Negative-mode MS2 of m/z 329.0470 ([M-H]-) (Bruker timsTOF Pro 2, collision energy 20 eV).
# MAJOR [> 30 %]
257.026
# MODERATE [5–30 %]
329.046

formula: C14H16Cl2N2O3
smiles: O=C(O)CCN1CCCC1C(=O)Nc1cc(Cl)cc(Cl)c1
